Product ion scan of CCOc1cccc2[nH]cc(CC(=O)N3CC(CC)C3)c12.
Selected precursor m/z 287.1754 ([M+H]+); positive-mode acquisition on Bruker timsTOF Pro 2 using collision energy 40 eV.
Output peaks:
dominant [>30%]: 130.0665,131.0738,146.0606,146.0970,174.0922
intermediate [5-30%]: 86.0977,118.0660,129.0708,145.0533,159.0683
minor [<5%]: 91.0549,103.0547,117.0592,156.0818,173.0477,174.0553
CCS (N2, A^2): 253.2
